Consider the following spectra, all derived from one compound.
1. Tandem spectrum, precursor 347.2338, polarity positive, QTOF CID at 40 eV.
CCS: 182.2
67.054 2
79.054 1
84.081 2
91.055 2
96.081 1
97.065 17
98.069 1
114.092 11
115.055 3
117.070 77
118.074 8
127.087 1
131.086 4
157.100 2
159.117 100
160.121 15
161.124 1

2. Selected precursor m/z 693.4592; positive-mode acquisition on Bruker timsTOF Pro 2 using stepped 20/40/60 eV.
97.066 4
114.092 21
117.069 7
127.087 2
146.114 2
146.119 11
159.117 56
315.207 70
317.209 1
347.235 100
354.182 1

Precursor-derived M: 346.2265 from 347.2338 as [M+H]+; 346.2260 from 693.4592 as [2M+H]+.
Formula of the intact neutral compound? C20H30N2O3. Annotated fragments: from the [M+H]+ precursor, 159.117 C12H15+; 131.086 C10H11+; 117.070 C9H9+; 114.092 C6H12NO+; 97.065 C6H9O+. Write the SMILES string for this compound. COC1(CNC(=O)NC2c3ccccc3CCC2(C)C)CCOCC1. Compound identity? 1-(2,2-dimethyl-1,2,3,4-tetrahydronaphthalen-1-yl)-3-[(4-methoxyoxan-4-yl)methyl]urea.
